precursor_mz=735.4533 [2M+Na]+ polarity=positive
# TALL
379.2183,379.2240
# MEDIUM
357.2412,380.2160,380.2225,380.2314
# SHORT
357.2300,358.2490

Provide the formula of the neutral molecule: C19H28N6O. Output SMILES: CCC(C)n1nc(C(=O)N2CCC(N(C)c3cccnn3)CC2)cc1C. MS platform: Bruker timsTOF Pro 2. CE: 40 eV. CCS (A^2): 263.4.
